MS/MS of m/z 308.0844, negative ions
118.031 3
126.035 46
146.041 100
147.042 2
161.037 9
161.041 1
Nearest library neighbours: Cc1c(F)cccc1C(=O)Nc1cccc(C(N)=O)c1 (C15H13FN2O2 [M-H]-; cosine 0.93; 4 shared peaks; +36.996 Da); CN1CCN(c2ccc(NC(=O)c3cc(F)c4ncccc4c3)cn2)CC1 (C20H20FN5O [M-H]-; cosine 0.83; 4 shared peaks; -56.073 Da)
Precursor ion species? [M-H]-
Formulas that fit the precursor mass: C17H12FN3O2 (+1.0 ppm), C10H20N3O4PS (+1.5 ppm), C8H19F3N3O2PS (+9.4 ppm); 47 CHNOPSFCl formulas within 10 ppm
Formula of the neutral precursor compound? C17H12FN3O2
Structure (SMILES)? NC(=O)c1cccc(NC(=O)c2cc(F)cc3cccnc23)c1
Instrument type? Bruker timsTOF Pro 2
Which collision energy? 40 eV
Collision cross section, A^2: 176.4
